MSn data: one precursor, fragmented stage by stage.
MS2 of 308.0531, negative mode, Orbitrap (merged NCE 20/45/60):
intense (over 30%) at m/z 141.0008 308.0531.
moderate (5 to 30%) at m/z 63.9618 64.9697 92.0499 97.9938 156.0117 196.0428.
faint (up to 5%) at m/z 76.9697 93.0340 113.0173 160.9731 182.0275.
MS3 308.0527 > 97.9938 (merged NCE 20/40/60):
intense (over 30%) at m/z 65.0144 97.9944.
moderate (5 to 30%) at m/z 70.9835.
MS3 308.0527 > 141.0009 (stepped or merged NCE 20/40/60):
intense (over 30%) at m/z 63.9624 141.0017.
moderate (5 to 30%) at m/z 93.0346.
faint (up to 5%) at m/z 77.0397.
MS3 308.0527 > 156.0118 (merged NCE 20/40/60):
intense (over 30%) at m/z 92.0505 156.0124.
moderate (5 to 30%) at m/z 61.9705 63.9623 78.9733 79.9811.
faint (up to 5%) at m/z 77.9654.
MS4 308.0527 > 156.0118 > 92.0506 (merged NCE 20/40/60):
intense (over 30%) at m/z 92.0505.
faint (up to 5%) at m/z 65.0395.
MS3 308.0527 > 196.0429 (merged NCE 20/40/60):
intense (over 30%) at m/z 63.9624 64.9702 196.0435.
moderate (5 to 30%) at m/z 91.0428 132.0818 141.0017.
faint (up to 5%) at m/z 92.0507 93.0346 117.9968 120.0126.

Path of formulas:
C13H14N3O2S2- -(C10H12NO2S)-> C3H2N2S-
C13H14N3O2S2- -(C7H9N3S)-> C6H5O2S-
C13H14N3O2S2- -(C7H8N2S)-> C6H6NO2S-
C13H14N3O2S2- -(C4H4N2S)-> C9H10NO2S-
Adduct: [M-H]-
Formula: C13H15N3O2S2
Smiles: c1(N2CCC(NS(=O)(=O)c3ccccc3)C2)nccs1
